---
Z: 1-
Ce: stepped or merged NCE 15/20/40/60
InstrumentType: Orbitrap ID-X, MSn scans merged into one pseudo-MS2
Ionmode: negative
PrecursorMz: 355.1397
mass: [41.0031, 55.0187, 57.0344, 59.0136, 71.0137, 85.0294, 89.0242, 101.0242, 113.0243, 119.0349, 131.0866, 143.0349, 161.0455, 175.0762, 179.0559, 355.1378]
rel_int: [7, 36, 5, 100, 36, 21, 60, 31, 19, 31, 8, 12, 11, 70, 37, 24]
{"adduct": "[M-H]-", "formula": "C17H24O8", "smiles": "O=C(O)CC(CCc1ccccc1)OC1OC(CO)C(O)C(O)C1O"}
